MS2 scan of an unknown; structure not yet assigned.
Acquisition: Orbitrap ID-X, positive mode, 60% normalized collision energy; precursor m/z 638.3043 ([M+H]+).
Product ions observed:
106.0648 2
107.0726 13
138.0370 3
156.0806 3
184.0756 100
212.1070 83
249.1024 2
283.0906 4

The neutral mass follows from [M+H]+ as 638.3043 - 1.0073 = 637.2970 Da.
Elemental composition C38H43N3O4S (-0.6 ppm, RDBE 19), picked from 264 formulas within 5 ppm.
Subformula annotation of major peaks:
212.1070 C14H14NO+, loss of C24H30N2O3S
184.0756 C12H10NO+, loss of C26H34N2O3S
107.0726 C7H9N+, loss of C31H35N2O4S
Any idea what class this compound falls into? Organoheterocyclic compounds > Pyridines and derivatives > Phenylpyridines
The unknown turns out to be Fiboflapon; its formula is C38H43N3O4S and its SMILES is CCOc1ccc(-c2ccc(Cn3c(CC(C)(C)C(=O)O)c(SC(C)(C)C)c4cc(OCc5ccc(C)cn5)ccc43)cc2)cn1.
